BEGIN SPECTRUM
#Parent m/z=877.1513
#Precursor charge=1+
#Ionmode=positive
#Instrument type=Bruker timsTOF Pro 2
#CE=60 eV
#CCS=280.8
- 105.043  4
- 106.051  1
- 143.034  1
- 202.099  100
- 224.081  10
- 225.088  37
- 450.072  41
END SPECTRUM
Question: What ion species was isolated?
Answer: [2M+Na]+
Question: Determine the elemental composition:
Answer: C18H16F3N3O4S
Question: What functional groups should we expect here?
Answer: sulfonamide, benzene ring, pyrazole, trifluoromethyl
Question: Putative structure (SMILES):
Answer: c1ccccc1-n1c(=O)c(NS(=O)(=O)c2ccc(OC(F)(F)F)cc2)c(C)n1C
